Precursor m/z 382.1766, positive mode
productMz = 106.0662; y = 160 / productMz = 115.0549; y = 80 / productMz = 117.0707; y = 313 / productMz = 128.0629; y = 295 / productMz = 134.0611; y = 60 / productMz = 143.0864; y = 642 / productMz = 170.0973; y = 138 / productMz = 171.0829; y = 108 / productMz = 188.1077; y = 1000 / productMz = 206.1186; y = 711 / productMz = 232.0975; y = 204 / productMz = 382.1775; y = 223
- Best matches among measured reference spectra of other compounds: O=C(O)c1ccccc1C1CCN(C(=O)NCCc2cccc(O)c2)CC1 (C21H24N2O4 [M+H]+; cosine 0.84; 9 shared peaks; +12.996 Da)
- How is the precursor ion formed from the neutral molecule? [M+H]+
- Predicted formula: C21H23N3O4
- Write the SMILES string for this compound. NC(=O)c1ccc(CNC(=O)N2CCC(c3ccccc3C(=O)O)CC2)cc1
- Instrument: Bruker timsTOF Pro 2
- Collision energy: stepped 20/40/60 eV
- Collision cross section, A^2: 186.9
